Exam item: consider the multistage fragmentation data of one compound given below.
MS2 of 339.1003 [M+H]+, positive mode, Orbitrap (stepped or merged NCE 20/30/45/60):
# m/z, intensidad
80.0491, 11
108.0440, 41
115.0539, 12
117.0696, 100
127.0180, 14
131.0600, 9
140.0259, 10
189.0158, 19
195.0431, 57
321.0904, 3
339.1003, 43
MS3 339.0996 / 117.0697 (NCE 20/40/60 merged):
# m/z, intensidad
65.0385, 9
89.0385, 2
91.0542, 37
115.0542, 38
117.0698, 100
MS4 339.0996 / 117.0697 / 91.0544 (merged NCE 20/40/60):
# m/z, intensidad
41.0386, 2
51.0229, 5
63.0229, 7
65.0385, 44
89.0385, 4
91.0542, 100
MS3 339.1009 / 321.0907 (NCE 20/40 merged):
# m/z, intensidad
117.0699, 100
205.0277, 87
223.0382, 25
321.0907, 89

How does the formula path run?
C18H16ClN4O+, minus C9H7ClN4O gives C9H9+, minus C2H2 gives C7H7+
C18H16ClN4O+, minus H2O gives C18H14ClN4+
formula: C18H15ClN4O
smiles: O=C(Nc1ccn(-c2ncccc2Cl)n1)C1CCc2ccccc21
